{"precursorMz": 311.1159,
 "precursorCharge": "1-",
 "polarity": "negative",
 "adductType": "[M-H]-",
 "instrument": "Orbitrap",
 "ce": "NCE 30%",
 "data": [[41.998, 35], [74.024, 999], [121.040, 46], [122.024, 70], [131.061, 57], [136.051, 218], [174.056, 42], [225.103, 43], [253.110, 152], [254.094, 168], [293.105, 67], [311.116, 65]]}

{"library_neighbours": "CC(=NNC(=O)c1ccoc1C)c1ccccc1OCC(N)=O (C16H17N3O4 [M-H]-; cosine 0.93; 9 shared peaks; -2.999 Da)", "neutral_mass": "312.1222", "formula": "C16H16N4O3", "diagnostic_ions": "41.998 = cyanate", "smiles": "CC(=NNC(=O)c1cccnc1)c1ccccc1OCC(N)=O"}
